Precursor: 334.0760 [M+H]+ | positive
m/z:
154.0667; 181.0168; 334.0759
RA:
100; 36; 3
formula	C16H13ClFN3O2
fragments	181.0168 C8H6ClN2O+, 154.0667 C8H9FNO+
rdbe	11
groups	methoxy, aniline nitrogen, benzene ring, aryl fluoride, aryl chloride
smiles	COc1cc(F)cc(NCc2nnc(-c3ccc(Cl)cc3)o2)c1
name	N-{[5-(4-chlorophenyl)-1,3,4-oxadiazol-2-yl]methyl}-3-fluoro-5-methoxyaniline
instrument	Bruker timsTOF Pro 2
collision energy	20 eV
ccs	181.7
